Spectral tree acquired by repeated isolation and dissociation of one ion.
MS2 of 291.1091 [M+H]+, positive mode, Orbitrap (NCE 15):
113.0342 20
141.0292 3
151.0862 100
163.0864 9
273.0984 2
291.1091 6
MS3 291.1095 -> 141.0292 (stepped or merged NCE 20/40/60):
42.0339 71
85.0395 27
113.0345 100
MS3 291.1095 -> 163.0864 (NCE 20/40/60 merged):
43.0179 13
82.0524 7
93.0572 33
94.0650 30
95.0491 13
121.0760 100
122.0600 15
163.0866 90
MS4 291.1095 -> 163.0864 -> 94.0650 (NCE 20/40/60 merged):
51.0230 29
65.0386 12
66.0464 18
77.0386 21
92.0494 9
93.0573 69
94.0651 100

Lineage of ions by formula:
C13H15N4O4+ -(C8H10N2O)-> C5H5N2O3+
C13H15N4O4+ -(C4H4N2O3)-> C9H11N2O+ -(C3H3NO)-> C6H8N+
formula: C13H14N4O4
smiles: CC(=O)Nc1ccc(NC(=O)CN2CC(=O)NC2=O)cc1
